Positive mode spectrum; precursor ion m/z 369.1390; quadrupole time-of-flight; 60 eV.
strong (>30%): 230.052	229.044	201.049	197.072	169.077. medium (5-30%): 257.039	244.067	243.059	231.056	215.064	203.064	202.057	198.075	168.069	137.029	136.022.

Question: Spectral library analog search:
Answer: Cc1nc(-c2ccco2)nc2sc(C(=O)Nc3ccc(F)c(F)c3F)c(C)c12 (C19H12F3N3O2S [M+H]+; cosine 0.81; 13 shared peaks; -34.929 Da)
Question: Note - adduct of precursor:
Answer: [M+H]+
Question: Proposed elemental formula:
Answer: C19H20N4O2S
Question: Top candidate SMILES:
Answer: CCN(CC(C)C#N)C(=O)c1sc2nc(-c3ccco3)nc(C)c2c1C
